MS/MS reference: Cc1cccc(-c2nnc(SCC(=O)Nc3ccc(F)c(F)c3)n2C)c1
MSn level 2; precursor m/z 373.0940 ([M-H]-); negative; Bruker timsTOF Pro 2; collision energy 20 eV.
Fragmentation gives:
#,m/z,intensità
1,204.060,100
2,373.094,88
3,299.111,85
4,184.987,9
5,199.997,5
6,218.074,3
Ion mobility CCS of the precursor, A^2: 182.8
